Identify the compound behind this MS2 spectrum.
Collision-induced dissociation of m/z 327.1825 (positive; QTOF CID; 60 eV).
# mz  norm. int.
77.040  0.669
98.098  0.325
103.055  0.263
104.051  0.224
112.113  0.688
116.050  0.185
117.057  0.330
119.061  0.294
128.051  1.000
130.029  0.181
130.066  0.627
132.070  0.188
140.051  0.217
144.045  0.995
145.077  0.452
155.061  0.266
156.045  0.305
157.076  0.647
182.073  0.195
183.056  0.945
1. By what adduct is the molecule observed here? [M+H]+
2. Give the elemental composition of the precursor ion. C18H23N4O2+
3. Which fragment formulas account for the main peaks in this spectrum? 183.056 C11H7N2O+, 157.076 C10H9N2+, 156.045 C10H6NO+, 145.077 C9H9N2+, 128.051 C9H6N+, 112.113 C7H14N+, 98.098 C6H12N+, 77.040 C6H5+
4. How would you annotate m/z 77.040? C6H5+
5. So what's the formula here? C18H22N4O2
6. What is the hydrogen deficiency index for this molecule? 10
7. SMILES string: CC1CCN(C(=O)Cn2cc(C(N)=O)c(-c3ccccc3)n2)CC1
